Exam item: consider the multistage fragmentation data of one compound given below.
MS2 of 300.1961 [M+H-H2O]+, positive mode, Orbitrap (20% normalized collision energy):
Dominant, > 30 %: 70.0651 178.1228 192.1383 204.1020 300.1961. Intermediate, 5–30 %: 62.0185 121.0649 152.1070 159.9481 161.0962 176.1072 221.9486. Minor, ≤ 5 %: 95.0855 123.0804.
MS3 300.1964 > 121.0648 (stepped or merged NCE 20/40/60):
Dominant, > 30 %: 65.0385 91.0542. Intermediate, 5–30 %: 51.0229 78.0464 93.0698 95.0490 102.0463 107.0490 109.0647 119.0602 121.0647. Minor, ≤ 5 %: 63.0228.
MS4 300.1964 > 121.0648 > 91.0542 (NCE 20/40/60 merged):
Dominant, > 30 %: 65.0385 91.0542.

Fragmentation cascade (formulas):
C19H26NO2+ -(C11H17NO)-> C8H9O+ -(CH2O)-> C7H7+
FORMULA	C19H27NO3
SMILES	COc1ccccc1C1CCCN1C(=O)CC1(O)CCCCC1
